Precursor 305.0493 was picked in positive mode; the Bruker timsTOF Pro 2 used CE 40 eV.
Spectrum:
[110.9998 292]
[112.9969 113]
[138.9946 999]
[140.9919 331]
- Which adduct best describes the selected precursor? [M+H]+
- Formula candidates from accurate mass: C15H10ClFN2O2 (+1.8 ppm), C12H11ClF2N2O3 (-2.0 ppm), C10H10F2N4O3S (-7.1 ppm); 70 CHNOPSFCl formulas within 10 ppm
- So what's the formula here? C15H10ClFN2O2
- Precursor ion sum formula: C15H11ClFN2O2+
- Deduced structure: c1cc(Cl)ccc1C(=O)N1CC(=O)Nc2c(F)cccc21
